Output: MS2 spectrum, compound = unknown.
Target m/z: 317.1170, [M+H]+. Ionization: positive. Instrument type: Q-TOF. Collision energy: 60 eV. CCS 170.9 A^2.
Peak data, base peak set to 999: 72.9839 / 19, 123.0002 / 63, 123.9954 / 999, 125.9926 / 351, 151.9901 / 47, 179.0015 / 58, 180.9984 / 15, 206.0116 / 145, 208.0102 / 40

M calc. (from [M+H]+): 317.1170 - 1.0073 = 316.1097 Da
61 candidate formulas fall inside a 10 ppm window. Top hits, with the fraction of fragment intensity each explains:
C12H18FN4O3P -1.0 ppm, 68%
C16H17ClN4O +2.0 ppm, 68%
C15H17N4O2P +2.6 ppm, 68%
Both C16H17ClN4O and C15H17N4O2P annotate the same product ions, yet the formula is C16H17ClN4O (+2.0 ppm, RDBE 10).
Interpretation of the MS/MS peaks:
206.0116 C9H5ClN3O+, loss of C7H13N
151.9901 C7H3ClNO+, loss of C9H15N3
123.9954 C6H3ClN+, loss of C10H15N3O
123.0002 C7H4Cl+, loss of C9H14N4O
Putative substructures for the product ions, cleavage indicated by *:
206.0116 *C(=O)c1cc(Cl)ccc1-n1cncn1
Structure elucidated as O=C(c1cc(Cl)ccc1-n1cncn1)N1CC2CCCC2C1; its formula is C16H17ClN4O.
Note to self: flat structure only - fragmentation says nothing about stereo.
